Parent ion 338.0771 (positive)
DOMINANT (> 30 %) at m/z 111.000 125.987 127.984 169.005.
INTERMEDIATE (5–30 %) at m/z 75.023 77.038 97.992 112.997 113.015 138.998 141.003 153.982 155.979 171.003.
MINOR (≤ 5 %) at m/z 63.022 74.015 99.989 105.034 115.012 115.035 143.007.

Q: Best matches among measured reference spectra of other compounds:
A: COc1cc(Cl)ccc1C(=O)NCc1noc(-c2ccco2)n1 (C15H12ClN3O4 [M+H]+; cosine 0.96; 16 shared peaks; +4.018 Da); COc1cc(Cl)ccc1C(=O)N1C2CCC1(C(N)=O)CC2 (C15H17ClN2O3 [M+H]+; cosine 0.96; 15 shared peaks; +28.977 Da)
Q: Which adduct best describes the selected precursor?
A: [M+H]+
Q: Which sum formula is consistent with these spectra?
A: C14H15ClF3NO3
Q: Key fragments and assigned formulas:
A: 169.005 C8H6ClO2+; 153.982 C7H3ClO2+; 125.987 C6H3ClO+; 111.000 C6H4Cl+; 77.038 C6H5+
Q: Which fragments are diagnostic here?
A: 77.038 = phenyl
Q: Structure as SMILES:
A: COc1cc(Cl)ccc1C(=O)N1CCCC(O)(C(F)(F)F)C1
Q: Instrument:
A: Bruker timsTOF Pro 2
Q: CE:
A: 60 eV
Q: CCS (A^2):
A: 168.0
